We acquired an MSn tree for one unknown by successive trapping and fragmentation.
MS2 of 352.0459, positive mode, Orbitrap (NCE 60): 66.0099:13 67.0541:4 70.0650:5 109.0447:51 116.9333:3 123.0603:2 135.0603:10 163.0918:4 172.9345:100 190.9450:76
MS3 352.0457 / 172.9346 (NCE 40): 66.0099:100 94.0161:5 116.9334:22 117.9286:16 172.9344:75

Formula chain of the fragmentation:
C15H16BrFN3O+, minus C11H14FN gives C4H2BrN2O+
- How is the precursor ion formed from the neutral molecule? [M+H]+
- Identify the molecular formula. C15H15BrFN3O
- Structure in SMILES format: O=C(c1[nH]ncc1Br)N1CCCC1Cc1cccc(F)c1
